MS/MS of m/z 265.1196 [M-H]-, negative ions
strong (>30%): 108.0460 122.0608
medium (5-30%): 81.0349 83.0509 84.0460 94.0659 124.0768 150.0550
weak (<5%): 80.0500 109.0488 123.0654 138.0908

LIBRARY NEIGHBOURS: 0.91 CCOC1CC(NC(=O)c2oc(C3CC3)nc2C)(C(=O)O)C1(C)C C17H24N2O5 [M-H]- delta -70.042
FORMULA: C13H18N2O4
FRAGMENTS: 122.0608 C7H8NO-; 108.0460 C6H6NO-; 94.0659 C6H8N-; 84.0460 C4H6NO-; 81.0349 C5H5O-
SMILES: Cc1nc(C2CC2)oc1C(=O)NC(C(=O)O)C(C)C
INSTRUMENT: Bruker timsTOF Pro 2
COLLISION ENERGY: 40 eV
CCS: 170.8
